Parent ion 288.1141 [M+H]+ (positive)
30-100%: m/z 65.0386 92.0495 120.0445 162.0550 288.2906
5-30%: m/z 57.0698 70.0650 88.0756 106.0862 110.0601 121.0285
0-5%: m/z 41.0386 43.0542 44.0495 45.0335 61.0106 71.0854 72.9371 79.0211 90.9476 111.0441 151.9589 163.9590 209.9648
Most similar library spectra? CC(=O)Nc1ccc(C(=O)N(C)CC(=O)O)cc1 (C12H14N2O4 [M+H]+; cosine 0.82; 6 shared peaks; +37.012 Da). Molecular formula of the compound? C15H14FN3O2. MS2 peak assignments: 162.0550 C9H8NO2+, 120.0445 C7H6NO+, 92.0495 C6H6N+. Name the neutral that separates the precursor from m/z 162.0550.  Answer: C6H7FN2. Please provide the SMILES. CC(=O)Nc1ccc(C(=O)Nc2ccc(F)cc2N)cc1. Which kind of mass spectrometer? Orbitrap ID-X, MSn scans merged into one pseudo-MS2. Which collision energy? NCE 20/40/45/60 merged.
